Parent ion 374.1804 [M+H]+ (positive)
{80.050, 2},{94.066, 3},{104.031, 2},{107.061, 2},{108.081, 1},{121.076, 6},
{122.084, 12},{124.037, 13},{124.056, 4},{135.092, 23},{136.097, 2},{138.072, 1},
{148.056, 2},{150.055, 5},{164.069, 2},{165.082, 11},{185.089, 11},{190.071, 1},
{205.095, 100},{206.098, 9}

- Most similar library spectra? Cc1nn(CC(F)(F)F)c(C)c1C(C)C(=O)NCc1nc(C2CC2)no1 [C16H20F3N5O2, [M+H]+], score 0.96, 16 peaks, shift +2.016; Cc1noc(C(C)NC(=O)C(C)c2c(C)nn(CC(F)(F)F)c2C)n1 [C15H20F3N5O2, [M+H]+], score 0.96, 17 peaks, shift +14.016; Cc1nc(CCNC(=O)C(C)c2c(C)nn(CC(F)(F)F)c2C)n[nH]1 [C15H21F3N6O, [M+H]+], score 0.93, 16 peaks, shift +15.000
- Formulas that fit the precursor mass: C17H26F2N3O2P (+0.1 ppm), C12H28ClN5O6 (+0.8 ppm), C16H22F3N5O2 (+1.5 ppm), C21H25ClFN3 (+2.7 ppm), C19H29F2NS2 (+5.8 ppm); 66 CHNOPSFCl formulas within 10 ppm
- From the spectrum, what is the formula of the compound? C16H22F3N5O2
- Product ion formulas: 205.095 C9H12F3N2+; 185.089 C9H11F2N2+; 165.082 C9H10FN2+; 135.092 C8H11N2+; 121.076 C7H9N2+
- Canonical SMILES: CC(=O)NC(C)(C)c1noc(C(C)c2c(C)nn(CC(F)(F)F)c2C)n1
- Which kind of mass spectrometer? Bruker timsTOF Pro 2
- CE: 60 eV
- Collision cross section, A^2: 182.4
